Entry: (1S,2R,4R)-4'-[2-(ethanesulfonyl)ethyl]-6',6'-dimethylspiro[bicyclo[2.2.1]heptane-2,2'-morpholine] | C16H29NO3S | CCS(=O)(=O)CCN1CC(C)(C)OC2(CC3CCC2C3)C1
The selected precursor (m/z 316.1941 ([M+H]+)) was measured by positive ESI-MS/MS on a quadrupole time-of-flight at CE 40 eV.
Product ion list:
79.055   32%; 107.086   19%; 136.113   31%; 148.113   30%; 162.128   19%; 164.144   23%; 176.144   19%; 177.152   56%; 190.159   14%; 192.106   69%; 204.175   14%; 214.091   32%; 244.137   30%; 270.153   100%; 298.185   72%; 316.195   40%
